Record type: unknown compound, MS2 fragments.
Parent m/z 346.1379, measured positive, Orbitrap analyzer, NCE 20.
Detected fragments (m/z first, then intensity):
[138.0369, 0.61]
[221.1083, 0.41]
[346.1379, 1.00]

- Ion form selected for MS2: [M+H]+
- Deduce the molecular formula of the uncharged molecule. C18H20FN3OS
- Predicted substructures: amide; tertiary amine; benzene ring; piperazine; thiazole; aryl fluoride
- Which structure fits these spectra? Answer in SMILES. c1cc(C(=O)N2CCN(Cc3nc(C4CC4)cs3)CC2)ccc1F
